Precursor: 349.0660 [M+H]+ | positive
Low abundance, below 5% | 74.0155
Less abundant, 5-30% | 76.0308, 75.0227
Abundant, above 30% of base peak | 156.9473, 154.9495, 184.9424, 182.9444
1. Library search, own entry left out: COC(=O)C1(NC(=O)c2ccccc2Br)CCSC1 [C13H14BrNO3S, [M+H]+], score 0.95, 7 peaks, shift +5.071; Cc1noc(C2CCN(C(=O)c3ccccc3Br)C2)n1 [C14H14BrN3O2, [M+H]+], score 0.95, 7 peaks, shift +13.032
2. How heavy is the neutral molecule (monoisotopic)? 348.0586
3. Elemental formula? C15H17BrN4O
4. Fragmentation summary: 182.9444 C7H4BrO+, 154.9495 C6H4Br+, 76.0308 C6H4+
5. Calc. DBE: 9
6. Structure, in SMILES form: Cc1nc(C2CCN(C(=O)c3ccc(Br)cc3)CC2)n[nH]1
7. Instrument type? Bruker timsTOF Pro 2
8. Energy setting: 60 eV
9. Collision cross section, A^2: 175.6
